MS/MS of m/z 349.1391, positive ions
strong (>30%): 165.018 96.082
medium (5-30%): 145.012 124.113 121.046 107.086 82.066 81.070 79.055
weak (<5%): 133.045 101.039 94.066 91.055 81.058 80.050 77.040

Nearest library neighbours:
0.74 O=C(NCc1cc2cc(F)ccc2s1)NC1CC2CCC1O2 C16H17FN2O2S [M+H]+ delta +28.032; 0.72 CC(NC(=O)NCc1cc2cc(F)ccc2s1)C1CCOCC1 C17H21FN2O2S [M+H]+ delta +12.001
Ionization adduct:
[M+H]+
Composition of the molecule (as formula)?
C18H21FN2O2S
Enter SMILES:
C12CCC(CC(O)C1C)N2C(=O)NCc1cc2cc(F)ccc2s1
Instrument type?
Bruker timsTOF Pro 2
Collision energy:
60 eV
Collision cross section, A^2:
183.5
